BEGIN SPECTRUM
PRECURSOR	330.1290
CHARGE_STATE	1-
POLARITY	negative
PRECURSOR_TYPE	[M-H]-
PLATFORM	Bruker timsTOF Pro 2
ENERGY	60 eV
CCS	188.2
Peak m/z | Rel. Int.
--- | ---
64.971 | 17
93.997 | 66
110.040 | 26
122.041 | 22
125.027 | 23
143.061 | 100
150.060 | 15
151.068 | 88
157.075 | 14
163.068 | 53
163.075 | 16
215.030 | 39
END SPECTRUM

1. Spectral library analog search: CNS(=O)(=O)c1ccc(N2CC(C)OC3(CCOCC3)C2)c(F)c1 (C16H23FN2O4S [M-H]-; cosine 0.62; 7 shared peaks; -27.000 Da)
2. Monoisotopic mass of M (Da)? 331.1366
3. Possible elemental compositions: C14H22FN3O3S (-0.9 ppm), C14H25ClF3NS (+4.4 ppm), C12H21F4N3OS (+6.4 ppm), C16H20F3NO3 (-9.8 ppm); 55 CHNOPSFCl formulas within 10 ppm
4. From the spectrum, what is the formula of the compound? C14H22FN3O3S
5. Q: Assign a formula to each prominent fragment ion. 215.030 C8H8FN2O2S-; 122.041 C7H5FN-; 93.997 CH4NO2S-
6. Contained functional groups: alcohol; secondary amine; aniline nitrogen; sulfonamide; benzene ring; piperidine; aryl fluoride
7. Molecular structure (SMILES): CNS(=O)(=O)c1ccc(N2CCC(NCCO)CC2)c(F)c1
